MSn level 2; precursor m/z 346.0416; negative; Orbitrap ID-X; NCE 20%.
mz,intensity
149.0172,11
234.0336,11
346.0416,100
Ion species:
[M-H]-
Which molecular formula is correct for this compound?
C16H14ClN3O2S
Peak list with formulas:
234.0336 C10H8N3O2S-; 149.0172 C7H5N2S-
Inferred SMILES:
O=C(NCC(O)c1cccc(Cl)c1)c1cn[nH]c1-c1ccsc1
